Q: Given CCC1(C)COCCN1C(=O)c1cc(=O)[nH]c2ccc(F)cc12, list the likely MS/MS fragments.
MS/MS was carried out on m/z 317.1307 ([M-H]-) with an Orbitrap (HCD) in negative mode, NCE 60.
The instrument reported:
162.0354/999  142.0292/800  134.0406/55  41.9981/34  317.1305/33  161.0276/29  44.9977/25  84.0086/20
